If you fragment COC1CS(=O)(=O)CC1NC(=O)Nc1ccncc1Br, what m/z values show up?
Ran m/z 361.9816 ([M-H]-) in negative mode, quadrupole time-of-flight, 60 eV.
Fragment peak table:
{Mz:170.9562; rel:67 | Mz:91.0303; rel:100 | Mz:78.9194; rel:81}
Ion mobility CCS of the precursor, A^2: 168.4
